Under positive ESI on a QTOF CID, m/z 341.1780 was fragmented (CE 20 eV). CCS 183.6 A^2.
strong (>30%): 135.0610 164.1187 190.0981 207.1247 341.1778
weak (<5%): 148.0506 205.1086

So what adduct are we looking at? [M+H]+
Monoisotopic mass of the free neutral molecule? 340.1699
What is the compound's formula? C19H21FN4O
Write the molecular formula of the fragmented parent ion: C19H22FN4O+
Peak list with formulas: 207.1247 C10H15N4O+; 190.0981 C10H12N3O+; 164.1187 C9H14N3+; 135.0610 C9H8F+
What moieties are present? urea; benzene ring; pyridine; pyrrolidine; aryl fluoride
Candidate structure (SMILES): O=C(Nc1cccnc1N1CCCC1)NC1CCc2cc(F)ccc21
Identified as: 3-(5-fluoro-2,3-dihydro-1H-inden-1-yl)-1-[2-(pyrrolidin-1-yl)pyridin-3-yl]urea
